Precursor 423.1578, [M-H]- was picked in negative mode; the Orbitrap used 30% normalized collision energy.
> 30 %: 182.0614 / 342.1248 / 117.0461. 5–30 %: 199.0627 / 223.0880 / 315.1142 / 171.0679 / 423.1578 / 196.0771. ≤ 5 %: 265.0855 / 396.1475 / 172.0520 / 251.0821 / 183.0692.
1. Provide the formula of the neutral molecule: C24H20N6O2
2. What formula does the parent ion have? C24H19N6O2-
3. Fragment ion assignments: 223.0880 C14H11N2O-; 199.0627 C10H7N4O-; 171.0679 C9H7N4-; 117.0461 C7H5N2-
4. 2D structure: Cc1ccc(-c2cc(C(=O)NCc3nncn3-c3ccccc3)c3c(C)noc3n2)cc1
